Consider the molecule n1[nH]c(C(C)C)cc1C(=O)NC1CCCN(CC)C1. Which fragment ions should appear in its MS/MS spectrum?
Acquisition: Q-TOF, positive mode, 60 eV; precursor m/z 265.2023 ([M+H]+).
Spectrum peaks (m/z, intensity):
S [over 30%]	84.082, 112.113, 137.072
M [5 to 30%]	82.066, 122.048, 80.050, 94.054
W [up to 5%]	96.081, 110.096, 108.081, 136.088
CCS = 170.7
